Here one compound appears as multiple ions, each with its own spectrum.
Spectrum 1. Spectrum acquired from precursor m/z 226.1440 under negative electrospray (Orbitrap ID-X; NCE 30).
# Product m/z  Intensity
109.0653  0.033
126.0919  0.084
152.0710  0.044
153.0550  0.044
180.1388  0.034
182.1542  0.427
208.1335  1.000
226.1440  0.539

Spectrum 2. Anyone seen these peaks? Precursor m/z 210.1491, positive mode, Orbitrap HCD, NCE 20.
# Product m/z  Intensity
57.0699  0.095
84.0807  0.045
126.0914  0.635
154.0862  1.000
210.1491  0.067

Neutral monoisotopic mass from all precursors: 227.1513 from 226.1440 as [M-H]-, 227.1524 from 210.1491 as [M+H-H2O]+.
formula	C12H21NO3
fragments	from the [M+H-H2O]+ precursor, 154.0862 C8H12NO2+; 126.0914 C7H12NO+; 84.0807 C5H10N+; 57.0699 C4H9+
smiles	CC(C)(C)NC(=O)CC1(C(=O)O)CCCC1
name	1-[(tert-butylcarbamoyl)methyl]cyclopentane-1-carboxylic acid
